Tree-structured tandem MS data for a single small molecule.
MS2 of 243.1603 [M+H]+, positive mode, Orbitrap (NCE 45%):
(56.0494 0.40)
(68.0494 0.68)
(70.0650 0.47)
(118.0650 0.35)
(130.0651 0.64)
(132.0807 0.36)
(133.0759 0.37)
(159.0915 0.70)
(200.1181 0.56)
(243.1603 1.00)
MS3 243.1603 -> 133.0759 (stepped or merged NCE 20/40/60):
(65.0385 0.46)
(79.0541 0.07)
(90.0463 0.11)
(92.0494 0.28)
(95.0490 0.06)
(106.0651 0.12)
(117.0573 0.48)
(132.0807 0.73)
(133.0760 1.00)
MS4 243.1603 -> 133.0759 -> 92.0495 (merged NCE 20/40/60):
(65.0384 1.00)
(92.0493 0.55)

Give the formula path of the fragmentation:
C14H19N4+ -(C6H10N2)-> C8H9N2+ -(C2H3N)-> C6H6N+
formula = C14H18N4
smiles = Cc1cc(N2CCNCC2)n(-c2ccccc2)n1
